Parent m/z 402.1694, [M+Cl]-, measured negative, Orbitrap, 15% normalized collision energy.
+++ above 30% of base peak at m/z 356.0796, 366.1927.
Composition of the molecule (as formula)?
C20H25N5O2
Product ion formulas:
366.1927 C20H24N5O2-
How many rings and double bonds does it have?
11
Substructures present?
amide, methoxy, benzene ring, indole, piperidine
Molecular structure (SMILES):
CCn1cnnc1C1CCN(C(=O)Cc2c[nH]c3ccc(OC)cc23)CC1
